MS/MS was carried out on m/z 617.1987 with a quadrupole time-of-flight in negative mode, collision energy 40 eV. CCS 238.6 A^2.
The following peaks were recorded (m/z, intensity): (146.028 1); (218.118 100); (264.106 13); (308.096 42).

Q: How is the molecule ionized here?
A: [2M-H]-
Q: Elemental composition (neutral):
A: C15H19NO4S
Q: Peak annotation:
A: 308.096 C15H18NO4S-, 264.106 C14H18NO2S-, 218.118 C13H16NO2-
Q: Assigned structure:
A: COc1ccc(CCC(=O)NC2(C(=O)O)CCSC2)cc1
